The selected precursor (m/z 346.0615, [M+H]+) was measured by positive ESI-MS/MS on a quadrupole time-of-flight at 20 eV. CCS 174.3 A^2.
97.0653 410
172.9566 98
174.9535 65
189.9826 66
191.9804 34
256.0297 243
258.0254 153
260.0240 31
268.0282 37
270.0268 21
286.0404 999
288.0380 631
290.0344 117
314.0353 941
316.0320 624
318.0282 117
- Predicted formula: C15H17Cl2NO4
- Inferred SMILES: COC(=O)C1(CNC(=O)c2cc(Cl)ccc2Cl)CCOCC1
